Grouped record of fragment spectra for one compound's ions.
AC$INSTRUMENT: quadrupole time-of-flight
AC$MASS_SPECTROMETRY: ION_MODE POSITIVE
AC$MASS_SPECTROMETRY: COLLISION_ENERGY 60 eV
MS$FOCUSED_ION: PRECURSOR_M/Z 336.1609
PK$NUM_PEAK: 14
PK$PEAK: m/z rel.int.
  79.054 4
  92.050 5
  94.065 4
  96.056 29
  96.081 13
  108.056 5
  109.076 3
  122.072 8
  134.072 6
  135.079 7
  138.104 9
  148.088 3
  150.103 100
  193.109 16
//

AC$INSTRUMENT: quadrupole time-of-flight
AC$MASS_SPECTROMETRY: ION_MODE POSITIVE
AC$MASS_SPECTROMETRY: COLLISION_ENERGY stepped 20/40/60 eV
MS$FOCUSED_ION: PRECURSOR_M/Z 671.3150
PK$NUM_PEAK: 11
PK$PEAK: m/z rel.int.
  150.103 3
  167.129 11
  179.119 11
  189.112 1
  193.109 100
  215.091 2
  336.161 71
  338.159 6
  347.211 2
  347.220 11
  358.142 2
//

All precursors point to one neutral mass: 335.1536 from 336.1609 as [M+H]+, 335.1539 from 671.3150 as [2M+H]+.
State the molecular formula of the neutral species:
C14H21N7OS
Identify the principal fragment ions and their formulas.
from the [M+H]+ precursor, 193.109 C9H13N4O+, 150.103 C8H12N3+, 138.104 C7H12N3+, 122.072 C6H8N3+, 96.056 C4H6N3+
Compound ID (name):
3-(5-propyl-1,3,4-thiadiazol-2-yl)-1-({5H,6H,7H,8H,9H-[1,2,4]triazolo[4,3-a]azepin-3-yl}methyl)urea
Top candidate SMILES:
CCCc1nnc(NC(=O)NCc2nnc3n2CCCCC3)s1
